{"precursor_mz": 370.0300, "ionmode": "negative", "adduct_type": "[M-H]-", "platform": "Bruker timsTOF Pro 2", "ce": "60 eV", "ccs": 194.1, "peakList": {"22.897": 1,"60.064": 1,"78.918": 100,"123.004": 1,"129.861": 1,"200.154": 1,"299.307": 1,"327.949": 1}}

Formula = C15H18BrNO5
Smiles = COc1cc(C(=O)N2CCC(C(=O)O)CC2)cc(OC)c1Br
